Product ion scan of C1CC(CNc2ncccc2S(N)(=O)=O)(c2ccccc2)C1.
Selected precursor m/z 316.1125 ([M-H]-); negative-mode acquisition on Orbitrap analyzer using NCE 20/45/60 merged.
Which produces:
79.9806:6 "H2NO2S-"
93.0453:16 "C5H5N2-"
118.0403:7
157.0071:27 "C5H5N2O2S-"
182.0024:26
288.0806:20 "C14H14N3O2S-"
316.1125:100 "C16H18N3O2S-"
